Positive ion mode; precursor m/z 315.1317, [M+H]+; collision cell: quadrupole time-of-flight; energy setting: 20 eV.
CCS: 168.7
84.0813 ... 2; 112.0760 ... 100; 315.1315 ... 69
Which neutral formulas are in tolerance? C10H23N2O7P (+0.4 ppm), C15H17F3N2O2 (+0.7 ppm), C13H22F3O3P (-4.6 ppm), C10H20F2N4O3S (+6.4 ppm); 47 CHNOPSFCl formulas within 10 ppm. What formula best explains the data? C15H17F3N2O2. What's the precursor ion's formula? C15H18F3N2O2+. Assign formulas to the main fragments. 112.0760 C6H10NO+. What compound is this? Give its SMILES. c1cc(NC(=O)C2CCCC(=O)N2C)c(C)c(C(F)(F)F)c1.
